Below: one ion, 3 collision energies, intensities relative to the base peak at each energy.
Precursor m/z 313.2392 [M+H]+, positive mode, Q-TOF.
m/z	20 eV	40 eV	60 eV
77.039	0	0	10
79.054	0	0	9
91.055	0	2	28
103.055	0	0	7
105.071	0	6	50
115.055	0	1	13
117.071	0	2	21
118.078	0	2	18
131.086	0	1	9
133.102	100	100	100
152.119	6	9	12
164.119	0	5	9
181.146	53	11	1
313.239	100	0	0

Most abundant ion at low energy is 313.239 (C19H29N4+); at high energy it is 133.102 (C10H13+).
FRAGMENTS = 181.146 C9H17N4+; 152.119 C8H14N3+; 133.102 C10H13+; 118.078 C9H10+; 117.071 C9H9+; 115.055 C9H7+; 105.071 C8H9+; 91.055 C7H7+
FORMULA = C19H28N4
SMILES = Cc1cc(C)c(CNCCc2nnc3n2CCCCC3)c(C)c1
